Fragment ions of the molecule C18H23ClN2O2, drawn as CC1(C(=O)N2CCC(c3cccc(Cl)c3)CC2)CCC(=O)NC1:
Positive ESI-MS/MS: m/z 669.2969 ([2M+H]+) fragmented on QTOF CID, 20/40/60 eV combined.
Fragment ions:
112.0762: 9, 196.0890: 19, 335.1529: 100, 669.2996: 14
CCS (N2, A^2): 244.3
